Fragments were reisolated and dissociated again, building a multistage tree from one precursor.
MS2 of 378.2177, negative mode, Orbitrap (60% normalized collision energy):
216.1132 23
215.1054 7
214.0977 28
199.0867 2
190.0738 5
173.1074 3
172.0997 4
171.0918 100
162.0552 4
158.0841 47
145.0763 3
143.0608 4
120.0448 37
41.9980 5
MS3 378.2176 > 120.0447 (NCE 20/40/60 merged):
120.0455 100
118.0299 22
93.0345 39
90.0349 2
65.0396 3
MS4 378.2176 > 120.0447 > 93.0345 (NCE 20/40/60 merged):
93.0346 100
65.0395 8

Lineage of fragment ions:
C23H28N3O2- -(C16H22N2O)-> C7H6NO- -(CHN)-> C6H5O-
- Adduct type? [M-H]-
- What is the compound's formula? C23H29N3O2
- What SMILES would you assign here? CCCCOc1ccc(CNC(=O)CCc2ccc3nc(CC)[nH]c3c2)cc1
- Structure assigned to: N-[(4-BUTOXYPHENYL)METHYL]-3-(2-ETHYL-1H-1,3-BENZODIAZOL-5-YL)PROPANAMIDE
